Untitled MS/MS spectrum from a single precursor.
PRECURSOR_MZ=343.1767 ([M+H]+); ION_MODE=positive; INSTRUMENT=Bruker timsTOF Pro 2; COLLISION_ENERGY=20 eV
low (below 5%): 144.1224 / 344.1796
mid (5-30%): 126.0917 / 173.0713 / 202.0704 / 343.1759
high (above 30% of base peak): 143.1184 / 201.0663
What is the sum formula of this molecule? C18H22N4O3
Which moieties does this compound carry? amide; lactam; nitrile; pyridine
SMILES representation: N#Cc1c2c(cn(CC(=O)NCCCN3CCCC3=O)c1=O)CCC2
Name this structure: 2-{4-cyano-3-oxo-2H,3H,5H,6H,7H-cyclopenta[c]pyridin-2-yl}-N-[3-(2-oxopyrrolidin-1-yl)propyl]acetamide
